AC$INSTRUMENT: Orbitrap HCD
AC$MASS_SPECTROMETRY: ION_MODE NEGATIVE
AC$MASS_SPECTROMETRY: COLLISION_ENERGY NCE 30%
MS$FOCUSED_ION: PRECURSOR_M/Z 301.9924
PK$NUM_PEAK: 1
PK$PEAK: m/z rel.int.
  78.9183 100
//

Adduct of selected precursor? [M-H]-. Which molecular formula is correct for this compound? C13H10BrN3O. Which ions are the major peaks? 78.9183 Br-. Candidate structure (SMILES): O=C(NN=Cc1ccncc1)c1ccccc1Br.
